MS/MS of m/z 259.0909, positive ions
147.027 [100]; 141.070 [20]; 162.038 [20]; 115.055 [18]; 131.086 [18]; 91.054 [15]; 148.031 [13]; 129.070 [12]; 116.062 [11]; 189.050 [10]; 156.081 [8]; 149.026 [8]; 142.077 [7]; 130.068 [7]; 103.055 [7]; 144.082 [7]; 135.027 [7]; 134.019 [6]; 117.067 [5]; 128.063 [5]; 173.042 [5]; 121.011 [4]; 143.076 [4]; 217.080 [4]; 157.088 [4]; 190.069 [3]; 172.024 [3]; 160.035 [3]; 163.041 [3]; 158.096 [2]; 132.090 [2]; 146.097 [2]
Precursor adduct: [M+H]+. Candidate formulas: C10H17ClF2O3 (+0.8 ppm), C14H14N2OS (+3.6 ppm), C8H16F2N2O3S (-5.2 ppm); 27 CHNOPSFCl formulas within 10 ppm. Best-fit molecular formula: C14H14N2OS. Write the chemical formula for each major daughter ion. 217.080 C12H13N2S+; 189.050 C10H9N2S+; 172.024 C10H6NS+; 116.062 C9H8+; 115.055 C9H7+; 103.055 C8H7+; 91.054 C7H7+. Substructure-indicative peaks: 91.054 = benzyl/tropylium. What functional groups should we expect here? amide, benzene ring, thiazole. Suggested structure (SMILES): CC(=O)Nc1nc(-c2ccc3c(c2)CCC3)cs1. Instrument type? Bruker timsTOF Pro 2. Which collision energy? 60 eV. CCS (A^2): 160.2.
